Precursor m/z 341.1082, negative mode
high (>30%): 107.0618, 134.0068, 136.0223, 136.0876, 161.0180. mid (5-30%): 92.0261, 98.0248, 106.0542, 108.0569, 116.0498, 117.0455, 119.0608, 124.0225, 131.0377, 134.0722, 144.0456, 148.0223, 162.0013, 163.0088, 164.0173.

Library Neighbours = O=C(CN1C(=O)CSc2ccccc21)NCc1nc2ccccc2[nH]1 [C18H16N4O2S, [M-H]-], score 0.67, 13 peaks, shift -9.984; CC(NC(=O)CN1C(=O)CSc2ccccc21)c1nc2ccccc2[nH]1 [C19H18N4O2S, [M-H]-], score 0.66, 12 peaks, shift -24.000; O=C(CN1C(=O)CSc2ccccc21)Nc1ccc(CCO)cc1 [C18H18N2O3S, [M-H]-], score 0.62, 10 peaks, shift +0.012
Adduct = [M-H]-
Neutral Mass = 342.1150
Formula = C17H18N4O2S
Precursor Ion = C17H17N4O2S-
Fragments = 136.0876 C7H10N3-; 134.0068 C7H4NS-; 107.0618 C6H7N2-
Smiles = O=C1CSc2ccccc2N1CC(=O)N1CCCC1c1ncc[nH]1
Instrument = Bruker timsTOF Pro 2
Collision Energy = 60 eV
Ccs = 177.9
